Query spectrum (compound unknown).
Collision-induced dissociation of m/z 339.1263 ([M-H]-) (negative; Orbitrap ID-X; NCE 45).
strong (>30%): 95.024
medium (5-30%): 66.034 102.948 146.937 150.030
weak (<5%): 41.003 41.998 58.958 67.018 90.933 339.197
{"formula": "C18H17FN4O2", "smiles": "O=C(NCC(Cc1cccc(F)c1)n1cccc1)c1ccc(=O)[nH]n1"}
